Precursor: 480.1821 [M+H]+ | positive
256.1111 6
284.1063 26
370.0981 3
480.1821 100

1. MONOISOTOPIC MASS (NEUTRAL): 479.1758
2. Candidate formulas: C22H30ClN5O3S (-2.0 ppm), C19H30F5NO5S (-3.5 ppm), C14H31ClFN7O6S (+4.0 ppm); 124 CHNOPSFCl formulas within 5 ppm
3. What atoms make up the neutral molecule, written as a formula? C22H30ClN5O3S
4. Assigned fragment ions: 370.0981 C16H21ClN3O3S+; 284.1063 C12H18N3O3S+; 256.1111 C11H18N3O2S+
5. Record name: 1-(3-CHLOROPHENYL)-4-(1-{[1-(PROPAN-2-YL)-1H-IMIDAZOL-4-YL]SULFONYL}PIPERIDINE-4-CARBONYL)PIPERAZINE
6. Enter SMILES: CC(C)n1cnc(S(=O)(=O)N2CCC(C(=O)N3CCN(c4cccc(Cl)c4)CC3)CC2)c1
7. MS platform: Orbitrap ID-X
8. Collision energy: 20% (normalized)
